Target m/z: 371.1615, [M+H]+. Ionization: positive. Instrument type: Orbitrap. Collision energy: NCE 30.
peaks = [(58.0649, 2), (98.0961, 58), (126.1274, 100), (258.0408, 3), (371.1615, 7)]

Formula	C21H26N2S2
Precursor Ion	C21H27N2S2+
Fragments	126.1274 C8H16N+, 98.0961 C6H12N+
Class	Phenothiazines
Smiles	CSc1ccc2c(c1)N(CCC1CCCCN1C)c1ccccc1S2
